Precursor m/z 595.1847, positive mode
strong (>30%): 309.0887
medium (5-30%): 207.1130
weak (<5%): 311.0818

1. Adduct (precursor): [2M+Na]+
2. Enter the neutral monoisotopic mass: 286.0987
3. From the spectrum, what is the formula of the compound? C12H18N2O4S
4. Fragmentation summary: 207.1130 C11H15N2O2+
5. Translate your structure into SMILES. Cc1cc(C(=O)N(C(C)CS(C)(=O)=O)C2CC2)on1
6. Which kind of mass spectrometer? Bruker timsTOF Pro 2
7. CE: stepped 20/40/60 eV
8. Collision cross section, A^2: 228.3
